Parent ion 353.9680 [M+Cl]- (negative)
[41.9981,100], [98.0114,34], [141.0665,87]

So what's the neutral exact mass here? 318.9990
What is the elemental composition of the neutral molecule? C10H14BrN3O2S
Give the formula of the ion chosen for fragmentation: C10H14BrClN3O2S-
Peak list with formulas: 141.0665 C6H9N2O2-, 41.9981 CNO-
SMILES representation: C(NC(=O)Nc1cscc1Br)(C(N)=O)C(C)C
Instrument: Orbitrap ID-X
Which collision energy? NCE 60
